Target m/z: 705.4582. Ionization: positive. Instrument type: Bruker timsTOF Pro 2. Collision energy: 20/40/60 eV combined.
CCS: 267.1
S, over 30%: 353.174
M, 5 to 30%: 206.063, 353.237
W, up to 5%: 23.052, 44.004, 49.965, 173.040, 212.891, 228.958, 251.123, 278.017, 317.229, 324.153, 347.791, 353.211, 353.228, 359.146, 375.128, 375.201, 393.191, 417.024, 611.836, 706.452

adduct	[2M+H]+
neutral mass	352.2263
formula	C21H28N4O
smiles	O=C(NCc1ccc2ncccc2c1)NC1CCN(C2CCCC2)CC1
